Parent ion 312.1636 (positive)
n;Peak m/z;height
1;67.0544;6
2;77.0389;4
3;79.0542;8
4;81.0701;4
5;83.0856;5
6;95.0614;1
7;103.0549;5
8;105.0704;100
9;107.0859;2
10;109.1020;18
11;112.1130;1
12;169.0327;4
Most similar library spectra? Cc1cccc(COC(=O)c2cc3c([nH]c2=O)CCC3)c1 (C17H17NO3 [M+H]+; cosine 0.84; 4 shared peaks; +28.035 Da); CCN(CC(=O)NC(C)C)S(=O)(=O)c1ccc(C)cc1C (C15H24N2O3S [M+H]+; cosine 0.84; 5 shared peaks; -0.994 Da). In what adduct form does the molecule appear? [M+H-H2O]+. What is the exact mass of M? 329.1661. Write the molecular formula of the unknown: C16H27NO4S. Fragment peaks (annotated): 169.0327 C8H9O2S+, 109.1020 C8H13+, 105.0704 C8H9+, 103.0549 C8H7+, 83.0856 C6H11+, 81.0701 C6H9+, 77.0389 C6H5+, 67.0544 C5H7+. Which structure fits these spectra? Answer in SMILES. Cc1ccc(C)c(S(=O)(=O)NC(CO)CC(O)C(C)(C)C)c1. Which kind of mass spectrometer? Bruker timsTOF Pro 2. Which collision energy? 40 eV. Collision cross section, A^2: 164.5.
